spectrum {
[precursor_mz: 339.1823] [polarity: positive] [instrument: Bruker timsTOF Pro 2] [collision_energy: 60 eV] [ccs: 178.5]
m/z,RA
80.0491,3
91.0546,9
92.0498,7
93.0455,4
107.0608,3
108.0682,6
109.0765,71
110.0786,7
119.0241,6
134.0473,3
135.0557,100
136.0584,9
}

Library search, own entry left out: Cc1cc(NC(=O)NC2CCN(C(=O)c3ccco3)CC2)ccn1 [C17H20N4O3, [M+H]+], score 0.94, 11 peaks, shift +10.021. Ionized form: [M+H]+. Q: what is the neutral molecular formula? C19H22N4O2. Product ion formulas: 135.0557 C7H7N2O+; 109.0765 C6H9N2+; 91.0546 C7H7+. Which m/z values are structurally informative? 91.0546 = benzyl/tropylium. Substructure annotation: lactam; urea; benzene ring; pyridine. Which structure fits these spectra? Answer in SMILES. Cc1cc(NC(=O)NCC2CC(=O)N(Cc3ccccc3)C2)ccn1.
